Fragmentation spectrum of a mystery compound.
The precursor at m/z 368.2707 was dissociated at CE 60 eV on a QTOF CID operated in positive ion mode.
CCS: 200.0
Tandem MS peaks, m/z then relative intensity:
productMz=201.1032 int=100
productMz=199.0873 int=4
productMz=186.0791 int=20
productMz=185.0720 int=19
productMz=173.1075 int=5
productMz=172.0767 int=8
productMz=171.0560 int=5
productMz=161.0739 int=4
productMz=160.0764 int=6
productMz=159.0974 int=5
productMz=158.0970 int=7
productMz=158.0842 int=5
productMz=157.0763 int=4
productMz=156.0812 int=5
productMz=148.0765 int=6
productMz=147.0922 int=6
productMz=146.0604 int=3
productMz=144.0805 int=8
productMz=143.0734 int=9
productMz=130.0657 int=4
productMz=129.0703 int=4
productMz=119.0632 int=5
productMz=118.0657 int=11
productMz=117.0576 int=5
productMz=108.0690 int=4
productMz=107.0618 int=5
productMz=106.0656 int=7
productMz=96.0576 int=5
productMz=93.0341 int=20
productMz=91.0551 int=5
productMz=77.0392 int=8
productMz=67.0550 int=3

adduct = [M+H]+
formula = C23H33N3O
smiles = Cc1c(CNC2CCC3(CCCCC3)CC2)c(=O)n(-c2ccccc2)n1C
